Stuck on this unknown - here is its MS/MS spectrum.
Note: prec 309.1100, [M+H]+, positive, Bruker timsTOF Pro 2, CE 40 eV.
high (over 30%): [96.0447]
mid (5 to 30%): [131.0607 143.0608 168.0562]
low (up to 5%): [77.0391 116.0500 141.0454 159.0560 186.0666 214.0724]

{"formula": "C15H12N6O2", "groups": "benzene ring, pyrimidine", "smiles": "Cc1cnc(Cn2cnc3c(nnn3-c3ccccc3)c2=O)o1", "name": "6-[(5-methyl-1,3-oxazol-2-yl)methyl]-3-phenyl-3H,6H,7H-[1,2,3]triazolo[4,5-d]pyrimidin-7-one"}
